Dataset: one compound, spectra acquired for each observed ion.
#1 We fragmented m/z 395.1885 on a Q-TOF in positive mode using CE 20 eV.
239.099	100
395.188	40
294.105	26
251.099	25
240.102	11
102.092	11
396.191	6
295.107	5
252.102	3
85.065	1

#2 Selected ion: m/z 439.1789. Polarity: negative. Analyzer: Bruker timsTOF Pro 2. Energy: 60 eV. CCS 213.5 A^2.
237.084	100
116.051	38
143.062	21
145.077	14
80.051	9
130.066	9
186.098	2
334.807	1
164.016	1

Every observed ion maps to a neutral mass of 394.1812 from 395.1885 as [M+H]+; 394.1807 from 439.1789 as [M+HCOO]-.
1. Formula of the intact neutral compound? C22H23FN4O2
2. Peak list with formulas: from the [M+HCOO]- precursor, 237.084 C15H10FN2-, 145.077 C9H9N2-, 143.062 C9H7N2-
3. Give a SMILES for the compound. O=C(NCc1cn(-c2ccccc2)nc1-c1ccc(F)cc1)NC1CCCOC1
4. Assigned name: 3-{[3-(4-fluorophenyl)-1-phenyl-1H-pyrazol-4-yl]methyl}-1-(oxan-3-yl)urea
